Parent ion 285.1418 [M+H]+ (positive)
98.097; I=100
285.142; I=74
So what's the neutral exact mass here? 284.1336. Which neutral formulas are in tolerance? C7H18F2N8S (+0.7 ppm), C14H18F2N2O2 (+3.1 ppm), C19H21Cl (+4.7 ppm), C8H21ClN6O3 (-6.5 ppm); 24 CHNOPSFCl formulas within 10 ppm. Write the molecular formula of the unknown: C14H18F2N2O2. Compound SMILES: CN1CCCCC1C(=O)Nc1ccc(OC(F)F)cc1. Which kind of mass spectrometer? Bruker timsTOF Pro 2. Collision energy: 20 eV. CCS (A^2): 169.1.
